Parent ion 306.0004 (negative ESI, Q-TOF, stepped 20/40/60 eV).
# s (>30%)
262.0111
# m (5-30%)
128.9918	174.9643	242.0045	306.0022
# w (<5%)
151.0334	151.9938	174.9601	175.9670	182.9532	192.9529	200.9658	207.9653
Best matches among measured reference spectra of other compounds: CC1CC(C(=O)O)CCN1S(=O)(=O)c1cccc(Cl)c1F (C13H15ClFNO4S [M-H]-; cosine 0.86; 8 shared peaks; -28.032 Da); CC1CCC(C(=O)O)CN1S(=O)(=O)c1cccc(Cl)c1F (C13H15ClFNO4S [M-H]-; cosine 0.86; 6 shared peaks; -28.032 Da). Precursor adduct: [M-H]-. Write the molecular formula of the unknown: C11H11ClFNO4S. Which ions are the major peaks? 262.0111 C10H10ClFNO2S-, 242.0045 C10H9ClNO2S-, 128.9918 C6H3ClF-. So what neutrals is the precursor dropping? CO2 (carbon dioxide) to 262.0111. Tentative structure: O=C(O)C1CCN(S(=O)(=O)c2cccc(Cl)c2F)C1.
